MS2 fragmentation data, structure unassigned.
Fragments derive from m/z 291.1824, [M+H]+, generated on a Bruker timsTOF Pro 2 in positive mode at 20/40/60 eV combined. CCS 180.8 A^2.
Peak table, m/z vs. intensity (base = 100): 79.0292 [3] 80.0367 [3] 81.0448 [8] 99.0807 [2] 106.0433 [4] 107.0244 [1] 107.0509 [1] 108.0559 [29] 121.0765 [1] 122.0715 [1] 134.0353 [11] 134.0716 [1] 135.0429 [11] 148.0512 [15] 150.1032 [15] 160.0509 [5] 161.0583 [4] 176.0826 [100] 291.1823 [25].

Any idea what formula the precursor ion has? C15H23N4O2+. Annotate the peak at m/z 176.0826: C9H10N3O+. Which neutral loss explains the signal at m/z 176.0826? C6H13NO. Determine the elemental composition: C15H22N4O2. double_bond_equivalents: 7. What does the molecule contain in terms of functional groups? urea; pyrimidine. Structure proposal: CCOC1CC(NC(=O)Nc2cnc(CC3CC3)nc2)C1. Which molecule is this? 1-[2-(cyclopropylmethyl)pyrimidin-5-yl]-3-[(1r,3r)-3-ethoxycyclobutyl]urea.
